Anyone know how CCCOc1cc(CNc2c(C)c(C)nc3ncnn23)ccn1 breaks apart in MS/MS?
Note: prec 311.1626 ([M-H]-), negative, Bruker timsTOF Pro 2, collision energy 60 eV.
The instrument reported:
66.010 <0.07>
82.029 <0.13>
83.037 <0.09>
93.021 <0.64>
105.046 <0.12> [C6H5N2-]
107.037 <0.44>
119.036 <1.00>
120.056 <0.22>
132.057 <0.12> [C7H6N3-]
133.052 <0.16> [C6H5N4-]
146.047 <0.15> [C6H4N5-]
147.068 <0.20> [C7H7N4-]
Collision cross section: 183.7
